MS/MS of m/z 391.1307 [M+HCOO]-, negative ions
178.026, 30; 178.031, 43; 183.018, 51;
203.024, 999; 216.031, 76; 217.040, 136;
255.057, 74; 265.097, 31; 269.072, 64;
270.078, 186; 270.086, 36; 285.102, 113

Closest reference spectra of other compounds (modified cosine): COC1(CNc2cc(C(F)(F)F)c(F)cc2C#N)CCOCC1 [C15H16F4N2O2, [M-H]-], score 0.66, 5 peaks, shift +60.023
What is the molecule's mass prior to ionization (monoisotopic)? 346.1304
Anyone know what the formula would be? C16H18F4N2O2
Number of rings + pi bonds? 7
Output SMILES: CC1(CO)CN(c2cc(C(F)(F)F)c(F)cc2C#N)CC1(C)CO
Instrument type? Bruker timsTOF Pro 2
Collision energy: 60 eV
CCS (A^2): 183.9
